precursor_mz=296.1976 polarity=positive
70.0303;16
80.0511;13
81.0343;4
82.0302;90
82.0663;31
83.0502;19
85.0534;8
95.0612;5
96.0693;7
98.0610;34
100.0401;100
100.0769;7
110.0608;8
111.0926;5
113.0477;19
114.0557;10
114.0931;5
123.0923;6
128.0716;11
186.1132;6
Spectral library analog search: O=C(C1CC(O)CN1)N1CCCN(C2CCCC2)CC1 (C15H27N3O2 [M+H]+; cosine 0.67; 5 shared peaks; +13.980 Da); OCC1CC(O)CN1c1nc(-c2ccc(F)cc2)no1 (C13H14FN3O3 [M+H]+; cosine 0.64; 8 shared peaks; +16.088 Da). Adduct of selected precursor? [M+H]+. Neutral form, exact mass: 295.1896. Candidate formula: C15H25N3O3. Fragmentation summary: 100.0401 C4H6NO2+; 98.0610 C5H8NO+; 83.0502 C5H7O+; 82.0663 C5H8N+; 82.0302 C4H4NO+. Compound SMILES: COC1CC(CO)N(C(=O)CCn2ccnc2C(C)C)C1. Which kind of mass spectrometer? Bruker timsTOF Pro 2. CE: 60 eV. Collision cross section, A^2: 170.2.
